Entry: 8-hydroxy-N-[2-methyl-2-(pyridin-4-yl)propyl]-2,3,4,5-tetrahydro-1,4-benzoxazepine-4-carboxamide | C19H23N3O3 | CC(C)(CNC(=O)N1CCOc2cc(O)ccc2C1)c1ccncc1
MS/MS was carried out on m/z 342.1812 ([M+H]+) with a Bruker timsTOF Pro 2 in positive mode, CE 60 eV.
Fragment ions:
**dominant** 106.065, 107.069, 121.074, 122.097, 123.044
**intermediate** 93.070, 119.068, 120.081
CCS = 172.9
